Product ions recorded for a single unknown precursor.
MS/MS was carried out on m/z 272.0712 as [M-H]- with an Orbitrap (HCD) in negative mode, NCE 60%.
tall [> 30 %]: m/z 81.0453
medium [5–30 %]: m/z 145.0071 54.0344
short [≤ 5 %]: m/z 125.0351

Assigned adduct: [M-H]-. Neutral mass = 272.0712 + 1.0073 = 273.0785 Da.
Q: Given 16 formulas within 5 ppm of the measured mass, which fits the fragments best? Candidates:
C8H9F2N7O2 -0.4 ppm, 87%
C10H15N3O4S +0.5 ppm, 100%
C9H13FN5O2P -2.2 ppm, 87%
C7H16FN3O5S -3.6 ppm, 96%
C7H13F2N3O6 +4.5 ppm, 96%
Going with C10H15N3O4S here - most fragments fit it, +0.5 ppm off, RDBE 5.
Key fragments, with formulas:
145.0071 C4H5N2O2S-, loss of C6H9NO2
81.0453 C4H5N2-, loss of C6H9NO4S
54.0344 C3H4N-, loss of C7H10N2O4S
Likely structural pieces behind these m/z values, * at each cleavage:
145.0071 *S(=O)(=O)c1cnn(C)c1
81.0453 *c1cnn(C)c1
Everything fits Cn1cc(S(=O)(=O)N(CC(=O)O)CC2CC2)cn1, a C10H15N3O4S molecule.
